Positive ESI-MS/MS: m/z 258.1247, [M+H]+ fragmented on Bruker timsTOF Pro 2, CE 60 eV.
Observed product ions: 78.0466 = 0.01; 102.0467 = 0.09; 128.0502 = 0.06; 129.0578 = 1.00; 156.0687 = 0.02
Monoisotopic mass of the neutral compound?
257.1164
Which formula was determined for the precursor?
C14H16N3O2+
Label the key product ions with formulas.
129.0578 C9H7N+, 128.0502 C9H6N+
m/z 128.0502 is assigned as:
C9H6N+
Mass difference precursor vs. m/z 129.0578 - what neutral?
C5H9N2O2
Provide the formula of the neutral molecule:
C14H15N3O2
Degrees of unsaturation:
9
What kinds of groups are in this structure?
amide; benzene ring; pyridine
Q: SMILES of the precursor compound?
c1ccc2nccc(C(=O)NCC(=O)NCC)c2c1
